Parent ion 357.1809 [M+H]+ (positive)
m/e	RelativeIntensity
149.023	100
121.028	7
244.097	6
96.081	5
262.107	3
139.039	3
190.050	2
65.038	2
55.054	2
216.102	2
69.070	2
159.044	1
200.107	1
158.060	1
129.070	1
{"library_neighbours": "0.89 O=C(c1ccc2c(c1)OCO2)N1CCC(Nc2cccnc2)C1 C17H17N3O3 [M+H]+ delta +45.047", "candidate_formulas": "C20H24N2O4 (0.0 ppm), C13H30ClN4O3P (-2.2 ppm), C17H25FN2O5 (-3.2 ppm), C21H25FN2S (+3.9 ppm); 30 CHNOPSFCl formulas within 5 ppm", "formula": "C20H24N2O4", "precursor_ion": "C20H25N2O4+", "fragments": "244.097 C14H14NO3+, 121.028 C7H5O2+, 96.081 C6H10N+", "class": "Benzene and substituted derivatives / Benzoic acids and derivatives", "smiles": "O=C(c1cccc(C(=O)N2CCCCCC2=O)c1)N1CCCCCC1=O", "instrument": "Orbitrap ID-X", "collision_energy": "NCE 60%"}
